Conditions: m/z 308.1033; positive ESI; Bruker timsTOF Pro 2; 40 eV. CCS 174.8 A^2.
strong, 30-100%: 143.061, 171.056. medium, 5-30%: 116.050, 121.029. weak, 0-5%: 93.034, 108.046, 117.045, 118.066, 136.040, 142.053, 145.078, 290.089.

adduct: [M+H]+
neutral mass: 307.0957
formula: C17H13N3O3
precursor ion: C17H14N3O3+
fragments: 171.056 C10H7N2O+, 143.061 C9H7N2+, 142.053 C9H6N2+, 136.040 C7H6NO2+, 121.029 C7H5O2+
smiles: c1(C(=O)O)ccc(NC(=O)c2cccc(-n3cccn3)c2)cc1
